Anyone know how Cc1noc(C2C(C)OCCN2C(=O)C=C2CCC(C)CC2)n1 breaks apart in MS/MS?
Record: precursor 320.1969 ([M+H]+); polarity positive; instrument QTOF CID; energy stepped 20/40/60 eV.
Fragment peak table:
#Ion m/z,intensity,annotation
77.040,2,C6H5+
79.056,2,C6H7+
81.071,6,C6H9+
91.055,3,C7H7+
93.071,11,C7H9+
95.087,4,C7H11+
100.077,22,C5H10NO+
109.102,26,C8H13+
137.097,100,C9H13O+
184.109,12,C8H14N3O2+
320.198,3,C17H26N3O3+
